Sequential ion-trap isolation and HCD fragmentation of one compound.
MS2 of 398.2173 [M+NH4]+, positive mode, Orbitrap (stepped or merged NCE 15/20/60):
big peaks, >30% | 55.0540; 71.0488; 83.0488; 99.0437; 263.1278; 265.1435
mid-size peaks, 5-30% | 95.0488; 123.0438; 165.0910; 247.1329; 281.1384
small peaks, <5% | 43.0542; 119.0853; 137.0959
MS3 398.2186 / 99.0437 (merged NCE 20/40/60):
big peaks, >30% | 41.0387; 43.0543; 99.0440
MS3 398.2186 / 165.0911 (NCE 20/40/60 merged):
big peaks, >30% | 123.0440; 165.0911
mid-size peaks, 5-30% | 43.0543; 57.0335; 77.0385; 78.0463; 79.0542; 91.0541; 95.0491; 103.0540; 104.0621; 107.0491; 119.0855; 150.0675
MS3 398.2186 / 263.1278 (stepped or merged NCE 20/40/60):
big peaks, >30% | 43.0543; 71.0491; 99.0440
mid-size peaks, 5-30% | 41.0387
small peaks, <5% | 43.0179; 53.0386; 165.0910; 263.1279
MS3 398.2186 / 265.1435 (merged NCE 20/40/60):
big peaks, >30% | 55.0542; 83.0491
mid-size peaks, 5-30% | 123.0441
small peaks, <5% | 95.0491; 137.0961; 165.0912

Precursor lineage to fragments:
C20H32NO7+, minus C15H25NO5 gives C5H7O2+
C20H32NO7+, minus C10H19NO5 gives C10H13O2+
C20H32NO7+, minus C5H13NO3 gives C15H19O4+
C20H32NO7+, minus C5H11NO3 gives C15H21O4+
Elemental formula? C20H28O7
Identify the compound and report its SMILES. CC(C)C1C(OC(=O)C(C)=CC)C=C(CO)C(=O)C1OC(=O)C(C)=CCO
